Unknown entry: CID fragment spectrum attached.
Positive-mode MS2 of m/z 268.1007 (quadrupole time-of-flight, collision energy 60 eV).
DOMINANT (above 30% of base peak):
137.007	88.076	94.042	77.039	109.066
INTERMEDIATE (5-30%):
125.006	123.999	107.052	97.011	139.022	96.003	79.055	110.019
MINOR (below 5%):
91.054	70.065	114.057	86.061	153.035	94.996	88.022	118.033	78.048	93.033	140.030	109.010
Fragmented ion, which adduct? [M+H]+. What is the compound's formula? C13H17NO3S. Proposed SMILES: COc1ccc(SCC(=O)N2CCOCC2)cc1. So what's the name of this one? 2-[(4-methoxyphenyl)sulfanyl]-1-(morpholin-4-yl)ethan-1-one.
